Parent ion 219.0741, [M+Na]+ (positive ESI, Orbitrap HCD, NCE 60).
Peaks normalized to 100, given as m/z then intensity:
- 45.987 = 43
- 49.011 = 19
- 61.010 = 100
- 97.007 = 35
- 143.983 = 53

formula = C9H12N2O3
smiles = Cn1nc(C(=O)O)cc1C1CCCO1
